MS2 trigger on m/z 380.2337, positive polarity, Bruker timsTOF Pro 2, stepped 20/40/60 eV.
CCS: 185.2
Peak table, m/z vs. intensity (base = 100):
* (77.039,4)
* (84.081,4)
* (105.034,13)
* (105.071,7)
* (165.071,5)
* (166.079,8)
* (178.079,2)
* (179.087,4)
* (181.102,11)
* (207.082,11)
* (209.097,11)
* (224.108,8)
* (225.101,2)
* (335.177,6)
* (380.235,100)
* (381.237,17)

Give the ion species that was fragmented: [M+H]+. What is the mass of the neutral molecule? 379.2260. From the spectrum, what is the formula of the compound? C23H29N3O2. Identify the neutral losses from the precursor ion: C2H7N (dimethylamine or ethylamine) to 335.177. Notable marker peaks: 105.034 = benzoyl; 84.081 = tetrahydropyridinium (piperidine type); 77.039 = phenyl. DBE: 11. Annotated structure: CN(C)Cc1cccc(CNC(=O)C2CCCN(C(=O)c3ccccc3)C2)c1.
